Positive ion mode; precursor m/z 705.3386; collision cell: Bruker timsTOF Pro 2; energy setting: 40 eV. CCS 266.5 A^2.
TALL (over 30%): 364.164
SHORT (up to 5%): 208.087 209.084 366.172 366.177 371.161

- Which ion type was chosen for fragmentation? [2M+Na]+
- Monoisotopic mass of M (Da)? 341.1739
- Elemental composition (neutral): C19H23N3O3
- Precursor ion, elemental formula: C38H46N6NaO6+
- Fragment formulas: 364.164 C19H23N3NaO3+
- Anyone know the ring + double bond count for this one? 10
- Functional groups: amide; lactam; benzene ring
- Best-matching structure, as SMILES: CC(C)CN1CC(C(=O)NCc2ncc(-c3ccccc3)o2)CC1=O
